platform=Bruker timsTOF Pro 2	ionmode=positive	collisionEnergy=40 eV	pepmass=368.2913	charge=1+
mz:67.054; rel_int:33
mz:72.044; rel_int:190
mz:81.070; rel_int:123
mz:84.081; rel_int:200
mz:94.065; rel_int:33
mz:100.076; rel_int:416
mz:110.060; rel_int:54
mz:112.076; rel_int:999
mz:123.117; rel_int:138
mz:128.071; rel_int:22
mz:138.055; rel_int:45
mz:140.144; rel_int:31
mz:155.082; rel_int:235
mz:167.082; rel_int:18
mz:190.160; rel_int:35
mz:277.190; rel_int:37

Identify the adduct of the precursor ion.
[M+H]+
Molecular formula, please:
C20H37N3O3
What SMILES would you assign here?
C1CC(C(=O)NCC(C)(O)C2CCCCC2)CCN1C(=O)N(CC)CC
